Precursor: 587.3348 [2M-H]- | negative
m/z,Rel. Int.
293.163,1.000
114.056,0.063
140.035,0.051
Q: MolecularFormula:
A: C14H22N4O3
Q: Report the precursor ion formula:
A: C28H43N8O6-
Q: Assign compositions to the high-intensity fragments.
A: 293.163 C14H21N4O3-; 140.035 C6H6NO3-; 114.056 C5H8NO2-
Q: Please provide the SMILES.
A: CCCCn1ncc(NC(=O)NC2CC(C(=O)O)C2)c1C
Q: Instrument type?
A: Bruker timsTOF Pro 2
Q: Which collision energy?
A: stepped 20/40/60 eV
Q: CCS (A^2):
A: 243.0
